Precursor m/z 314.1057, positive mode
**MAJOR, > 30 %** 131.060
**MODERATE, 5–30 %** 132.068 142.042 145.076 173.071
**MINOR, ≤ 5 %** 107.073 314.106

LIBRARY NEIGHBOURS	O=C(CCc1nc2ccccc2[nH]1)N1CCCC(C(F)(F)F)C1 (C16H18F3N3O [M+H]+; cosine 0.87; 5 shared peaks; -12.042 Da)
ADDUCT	[M+H]+
CANDIDATE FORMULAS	C17H16ClN3O (+0.7 ppm), C16H16N3O2P (+1.3 ppm), C14H17ClFN3O2 (-2.9 ppm), C8H20N5O4PS (+3.4 ppm), C11H17F2NO7 (+3.6 ppm); 23 CHNOPSFCl formulas within 5 ppm
FORMULA	C17H16ClN3O
FRAGMENTS	173.071 C10H9N2O+, 145.076 C9H9N2+, 142.042 C7H9ClN+, 132.068 C8H8N2+, 131.060 C8H7N2+
NAME	3-(1H-1,3-BENZODIAZOL-5-YL)-N-(3-CHLORO-4-METHYLPHENYL)PROPANAMIDE
SMILES	Cc1ccc(NC(=O)CCc2ccc3nc[nH]c3c2)cc1Cl
INSTRUMENT	Orbitrap ID-X
COLLISION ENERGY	NCE 45
